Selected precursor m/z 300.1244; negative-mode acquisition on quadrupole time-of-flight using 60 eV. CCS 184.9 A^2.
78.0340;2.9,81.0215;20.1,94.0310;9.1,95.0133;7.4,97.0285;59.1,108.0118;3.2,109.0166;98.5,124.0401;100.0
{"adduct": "[M-H]-", "formula": "C17H19NO4", "precursor_ion": "C17H18NO4-", "smiles": "Cc1ccc(CC(C)N(C)C(=O)c2ccc(C(=O)O)o2)cc1"}
